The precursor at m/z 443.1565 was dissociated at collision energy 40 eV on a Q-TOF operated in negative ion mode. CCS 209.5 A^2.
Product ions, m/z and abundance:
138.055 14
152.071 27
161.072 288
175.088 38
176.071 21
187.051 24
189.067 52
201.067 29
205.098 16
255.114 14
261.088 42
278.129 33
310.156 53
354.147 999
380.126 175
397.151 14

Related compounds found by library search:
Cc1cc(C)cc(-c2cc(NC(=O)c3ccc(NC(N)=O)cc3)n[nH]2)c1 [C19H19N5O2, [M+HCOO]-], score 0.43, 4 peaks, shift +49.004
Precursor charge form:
[M+HCOO]-
Formula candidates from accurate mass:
C20H22N4O5 (-1.8 ppm), C13H24F6N4OS (+2.0 ppm), C12H24ClFN8O4 (-2.5 ppm), C13H19F5N8O (-4.8 ppm), C18H27N2O6P (-6.0 ppm); 125 CHNOPSFCl formulas within 10 ppm
Deduce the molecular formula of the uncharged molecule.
C20H22N4O5
Substructure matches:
amide, lactam, methoxy, urea, benzene ring
Structure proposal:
COc1cc(OC)cc(N2CCC(NC(=O)c3cccc(NC(N)=O)c3)C2=O)c1
